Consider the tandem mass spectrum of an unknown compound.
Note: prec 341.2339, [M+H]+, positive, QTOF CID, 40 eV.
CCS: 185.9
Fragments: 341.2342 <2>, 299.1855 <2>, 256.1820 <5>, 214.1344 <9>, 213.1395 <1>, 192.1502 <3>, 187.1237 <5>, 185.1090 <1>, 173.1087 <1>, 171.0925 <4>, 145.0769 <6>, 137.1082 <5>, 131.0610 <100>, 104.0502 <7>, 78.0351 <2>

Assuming [M+H]+, subtracting the adduct gives 341.2339 - 1.0073 = 340.2266 Da for the neutral.
Got 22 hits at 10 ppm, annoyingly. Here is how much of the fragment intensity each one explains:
C20H28N4O +0.9 ppm, 98%
C10H26F2N10O +2.1 ppm, 20%
C17H29FN4O2 -2.4 ppm, 11%
C12H32N6O3S +2.8 ppm, 10%
C13H25FN10 +5.5 ppm, 89%
Highest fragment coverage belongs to C20H28N4O, which deviates by +0.9 ppm and has RDBE 9.
Here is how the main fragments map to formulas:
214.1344 C13H16N3+, loss of C7H13NO
187.1237 C12H15N2+, loss of C8H14N2O
171.0925 C11H11N2+, loss of C9H18N2O
145.0769 C9H9N2+, loss of C11H20N2O
137.1082 C8H13N2+, loss of C12H16N2O
131.0610 C8H7N2+, loss of C12H22N2O
104.0502 C7H6N+, loss of C13H23N3O
Conclusion: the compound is CC1CCN(C(=O)C2CCN(Cc3cnn4ccccc34)CC2)CC1, formula C20H28N4O.
